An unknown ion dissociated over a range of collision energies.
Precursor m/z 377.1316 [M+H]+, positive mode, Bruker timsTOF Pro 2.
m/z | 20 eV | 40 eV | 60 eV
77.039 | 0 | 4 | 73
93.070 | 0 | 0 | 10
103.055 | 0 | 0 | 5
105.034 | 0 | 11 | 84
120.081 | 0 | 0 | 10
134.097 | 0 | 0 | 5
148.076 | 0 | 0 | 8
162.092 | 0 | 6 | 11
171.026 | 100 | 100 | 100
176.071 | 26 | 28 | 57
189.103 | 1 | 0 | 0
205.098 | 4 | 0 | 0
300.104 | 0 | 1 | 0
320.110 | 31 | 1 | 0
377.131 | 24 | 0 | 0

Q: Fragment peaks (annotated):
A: 176.071 C10H10NO2+, 171.026 C8H5F2O2+, 120.081 C8H10N+, 105.034 C7H5O+, 77.039 C6H5+
Q: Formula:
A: C19H18F2N2O4
Q: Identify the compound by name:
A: N-[(2,2-difluoro-1,3-dioxaindan-5-yl)methyl]-N-methyl-2-oxo-1,2,5,6,7,8-hexahydroquinoline-3-carboxamide
Q: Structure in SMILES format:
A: CN(Cc1ccc2c(c1)OC(F)(F)O2)C(=O)c1cc2c([nH]c1=O)CCCC2
